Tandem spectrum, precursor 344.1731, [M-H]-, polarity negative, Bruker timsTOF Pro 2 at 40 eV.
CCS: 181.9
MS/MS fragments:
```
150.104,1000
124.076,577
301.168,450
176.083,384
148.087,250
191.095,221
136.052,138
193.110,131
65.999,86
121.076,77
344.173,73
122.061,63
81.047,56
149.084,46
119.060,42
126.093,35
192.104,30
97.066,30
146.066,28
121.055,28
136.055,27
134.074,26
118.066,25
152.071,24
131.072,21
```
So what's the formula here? C17H23N5O3
Common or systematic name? 3-{1-[3-(butan-2-yl)-1,2-oxazole-5-carbonyl]piperidin-3-yl}-1H-pyrazole-5-carboxamide
Predicted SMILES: c1c(C(C)CC)noc1C(=O)N1CCCC(c2cc(C(N)=O)[nH]n2)C1
